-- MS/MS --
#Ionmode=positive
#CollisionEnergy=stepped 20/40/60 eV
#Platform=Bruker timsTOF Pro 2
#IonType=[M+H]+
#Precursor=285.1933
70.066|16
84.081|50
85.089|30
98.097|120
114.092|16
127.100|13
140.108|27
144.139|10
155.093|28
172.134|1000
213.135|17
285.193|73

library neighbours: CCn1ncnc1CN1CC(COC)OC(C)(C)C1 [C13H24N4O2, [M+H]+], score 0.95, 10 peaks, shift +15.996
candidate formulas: C13H24N4O3 (+4.2 ppm), C11H26F2N4S (+4.9 ppm), C8H25ClN8O (+7.2 ppm); 8 CHNOPSFCl formulas within 10 ppm
formula: C13H24N4O3
fragments: 172.134 C9H18NO2+, 98.097 C6H12N+, 84.081 C5H10N+
rdbe: 4
smiles: COCC1CN(Cc2nc(N(C)C)no2)CC(C)(C)O1
name: 5-{[6-(methoxymethyl)-2,2-dimethylmorpholin-4-yl]methyl}-N,N-dimethyl-1,2,4-oxadiazol-3-amine
